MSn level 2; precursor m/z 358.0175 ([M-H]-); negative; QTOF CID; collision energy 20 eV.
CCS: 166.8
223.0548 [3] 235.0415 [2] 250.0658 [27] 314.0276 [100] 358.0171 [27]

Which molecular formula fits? C12H13N3O6S2
Annotated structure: Cn1ncc(NS(=O)(=O)c2ccc(S(C)(=O)=O)cc2)c1C(=O)O
